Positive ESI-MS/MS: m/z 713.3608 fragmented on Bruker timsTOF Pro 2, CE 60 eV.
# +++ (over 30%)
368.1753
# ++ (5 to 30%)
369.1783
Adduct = [2M+Na]+
Formula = C19H24FN3O2
Precursor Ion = C38H48F2N6NaO4+
